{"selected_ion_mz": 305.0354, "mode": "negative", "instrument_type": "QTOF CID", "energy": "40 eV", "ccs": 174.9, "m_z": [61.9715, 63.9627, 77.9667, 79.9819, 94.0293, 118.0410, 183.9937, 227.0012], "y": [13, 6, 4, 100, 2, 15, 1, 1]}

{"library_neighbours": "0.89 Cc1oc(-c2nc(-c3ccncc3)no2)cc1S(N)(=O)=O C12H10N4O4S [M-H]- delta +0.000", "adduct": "[M-H]-", "formula": "C12H10N4O4S", "smiles": "o1c(-c2nc(-c3ccccn3)no2)cc(S(N)(=O)=O)c1C", "name": "2-methyl-5-[3-(pyridin-2-yl)-1,2,4-oxadiazol-5-yl]furan-3-sulfonamide"}
